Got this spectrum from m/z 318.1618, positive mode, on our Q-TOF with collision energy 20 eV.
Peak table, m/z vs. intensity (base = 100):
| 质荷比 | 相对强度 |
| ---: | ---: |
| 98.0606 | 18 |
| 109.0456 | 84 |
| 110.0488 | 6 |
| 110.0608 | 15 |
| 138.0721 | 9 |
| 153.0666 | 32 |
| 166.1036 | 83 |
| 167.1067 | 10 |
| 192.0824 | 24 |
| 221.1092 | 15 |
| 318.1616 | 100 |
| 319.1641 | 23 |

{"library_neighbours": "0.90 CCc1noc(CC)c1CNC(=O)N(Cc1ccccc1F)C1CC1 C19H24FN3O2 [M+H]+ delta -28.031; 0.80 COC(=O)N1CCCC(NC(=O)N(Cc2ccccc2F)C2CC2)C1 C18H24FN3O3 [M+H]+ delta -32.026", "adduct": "[M+H]+", "formula": "C17H20FN3O2", "fragments": "166.1036 C10H13FN+, 153.0666 C7H9N2O2+, 109.0456 C7H6F+", "smiles": "Cc1noc(C)c1CNC(=O)N(Cc1cccc(F)c1)C1CC1"}
